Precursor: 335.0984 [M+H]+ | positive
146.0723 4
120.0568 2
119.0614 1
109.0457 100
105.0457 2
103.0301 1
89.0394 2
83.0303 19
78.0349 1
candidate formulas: C15H15FN4O2S (+3.4 ppm), C13H17F2N2O4P (+5.2 ppm), C10H10N10O4 (+7.4 ppm); 88 CHNOPSFCl formulas within 10 ppm
formula: C15H15FN4O2S
precursor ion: C15H16FN4O2S+
diagnostic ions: 109.0457 = fluorobenzyl
smiles: N#Cc1cccnc1NCCNS(=O)(=O)Cc1cccc(F)c1
instrument: Bruker timsTOF Pro 2
collision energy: 60 eV
ccs: 174.2
